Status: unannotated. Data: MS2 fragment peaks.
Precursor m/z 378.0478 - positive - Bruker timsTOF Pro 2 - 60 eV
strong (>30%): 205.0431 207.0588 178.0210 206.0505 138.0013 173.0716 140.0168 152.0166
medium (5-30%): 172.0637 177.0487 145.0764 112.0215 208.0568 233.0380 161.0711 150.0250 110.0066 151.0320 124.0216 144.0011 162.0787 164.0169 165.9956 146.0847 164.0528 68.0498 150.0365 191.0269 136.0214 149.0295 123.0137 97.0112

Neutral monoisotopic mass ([M+H]+): 378.0478 - 1.0073 = 377.0405 Da
formula_candidates=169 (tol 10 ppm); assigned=C17H13ClFN3O2S; error=+1.1 ppm; rdbe=12
Interpreting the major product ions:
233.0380 C11H9N2O2S+, loss of C6H5ClFN
207.0588 C10H11N2OS+, loss of C7H3ClFNO
205.0431 C10H9N2OS+, loss of C7H5ClFNO
144.0011 C6H4ClFN+, loss of C11H10N2O2S
Portions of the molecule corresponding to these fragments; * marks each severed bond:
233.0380 *C(=O)c1sc2nc3n(c(=O)c2c1C)CCC3
207.0588 *c1sc2nc3n(c(=O)c2c1C)CCC3
205.0431 *c1sc2nc3n(c(=O)c2c1C)CCC3
144.0011 *Nc1ccc(F)c(Cl)c1
Our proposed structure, Cc1c(C(=O)Nc2ccc(F)c(Cl)c2)sc2nc3n(c(=O)c12)CCC3, matches the formula C17H13ClFN3O2S.
